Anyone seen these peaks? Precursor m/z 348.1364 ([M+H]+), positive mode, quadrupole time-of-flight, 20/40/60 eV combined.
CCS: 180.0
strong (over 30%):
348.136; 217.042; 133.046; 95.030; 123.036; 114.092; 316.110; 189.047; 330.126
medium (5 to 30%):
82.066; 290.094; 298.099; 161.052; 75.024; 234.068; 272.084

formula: C17H18FN3O4
groups: amide, alcohol, methoxy, benzene ring, pyrrolidine, aryl fluoride
smiles: COC1CC(CO)N(C(=O)c2ccc(=O)n(-c3ccccc3F)n2)C1
